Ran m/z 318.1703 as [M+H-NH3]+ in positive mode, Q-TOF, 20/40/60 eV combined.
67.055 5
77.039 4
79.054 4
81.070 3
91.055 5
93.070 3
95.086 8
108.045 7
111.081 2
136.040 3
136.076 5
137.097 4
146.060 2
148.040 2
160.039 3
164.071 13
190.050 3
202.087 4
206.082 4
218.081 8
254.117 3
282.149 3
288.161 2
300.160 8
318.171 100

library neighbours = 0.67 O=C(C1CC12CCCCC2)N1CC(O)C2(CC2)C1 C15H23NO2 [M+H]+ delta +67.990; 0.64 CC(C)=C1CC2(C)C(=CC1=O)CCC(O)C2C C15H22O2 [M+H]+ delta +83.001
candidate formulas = C18H26N2O4 (+0.9 ppm), C11H26N8O2S (-1.1 ppm), C13H26F4N2O3 (+4.8 ppm), C19H27FN2S (+5.0 ppm), C18H27ClN4 (-8.5 ppm); 28 CHNOPSFCl formulas within 10 ppm
formula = C18H26N2O4
fragments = 300.160 C18H22NO3+, 218.081 C12H12NO3+, 164.071 C9H10NO2+, 108.045 C6H6NO+, 95.086 C7H11+
groups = amide, benzene ring
smiles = CCOc1ccc(NC(=O)CCCC2CCOCC2)c(C(N)=O)c1
name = 5-ethoxy-2-[4-(oxan-4-yl)butanamido]benzamide
